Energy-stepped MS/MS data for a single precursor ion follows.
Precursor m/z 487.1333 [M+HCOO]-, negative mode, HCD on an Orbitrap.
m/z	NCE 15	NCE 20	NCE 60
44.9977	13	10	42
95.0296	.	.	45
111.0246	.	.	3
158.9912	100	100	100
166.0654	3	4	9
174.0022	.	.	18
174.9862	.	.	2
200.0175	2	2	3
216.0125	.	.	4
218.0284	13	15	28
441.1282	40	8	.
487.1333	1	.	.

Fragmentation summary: 441.1282 C23H22FN2O4S-, 218.0284 C11H8NO2S-, 174.0022 C9H4NOS-, 95.0296 C6H4F-. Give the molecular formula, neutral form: C23H23FN2O4S. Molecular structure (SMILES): O=S(=O)(c1ccc(F)cc1)N(CCO)CC(O)Cn1c2ccccc2c2ccccc21.
